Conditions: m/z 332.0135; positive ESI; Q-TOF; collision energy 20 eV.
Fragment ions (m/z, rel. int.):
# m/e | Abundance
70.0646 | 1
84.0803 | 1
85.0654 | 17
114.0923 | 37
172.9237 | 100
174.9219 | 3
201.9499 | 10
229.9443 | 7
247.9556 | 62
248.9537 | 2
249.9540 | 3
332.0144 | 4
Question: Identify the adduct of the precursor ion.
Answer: [M+H]+
Question: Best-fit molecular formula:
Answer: C12H14BrNO5
Question: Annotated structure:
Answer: O=C(O)CN(C(=O)c1coc(Br)c1)C1CCOCC1
